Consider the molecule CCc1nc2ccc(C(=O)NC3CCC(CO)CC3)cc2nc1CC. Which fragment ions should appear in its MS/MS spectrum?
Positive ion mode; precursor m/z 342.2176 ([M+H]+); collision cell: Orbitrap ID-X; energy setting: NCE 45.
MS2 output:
67.054 7 C5H7+
95.085 20 C7H11+
132.081 5
185.107 6 C12H13N2+
187.123 45 C12H15N2+
213.102 100 C13H13N2O+
215.105 3 C12H13N3O+
230.129 44 C13H16N3O+
342.217 10 C20H28N3O2+
